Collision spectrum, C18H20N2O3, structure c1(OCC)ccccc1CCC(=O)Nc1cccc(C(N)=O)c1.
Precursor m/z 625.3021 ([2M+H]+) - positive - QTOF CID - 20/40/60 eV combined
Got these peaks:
135.083 (97), 137.072 (84), 149.062 (107), 313.155 (999)
Ion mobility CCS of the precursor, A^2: 243.1
